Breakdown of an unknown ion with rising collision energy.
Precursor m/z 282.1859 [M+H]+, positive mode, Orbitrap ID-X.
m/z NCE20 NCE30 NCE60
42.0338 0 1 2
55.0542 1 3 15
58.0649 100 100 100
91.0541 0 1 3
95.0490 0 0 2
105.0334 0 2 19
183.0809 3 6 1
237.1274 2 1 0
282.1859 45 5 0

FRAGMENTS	105.0334 C7H5O+, 58.0649 C3H8N+, 55.0542 C4H7+
FORMULA	C19H23NO
CLASS	Benzenoids > Benzene and substituted derivatives > Diphenylmethanes
NAME	Blarcamesine
SMILES	CN(C)CC1CCOC1(c1ccccc1)c1ccccc1
